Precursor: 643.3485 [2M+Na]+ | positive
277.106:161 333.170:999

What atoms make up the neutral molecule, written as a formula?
C18H22N4O
Deduced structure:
CC1(C)CCC1NC(=O)c1nc(C2CC2)n(-c2ccccc2)n1
MS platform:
Bruker timsTOF Pro 2
Collision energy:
60 eV
CCS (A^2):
271.5
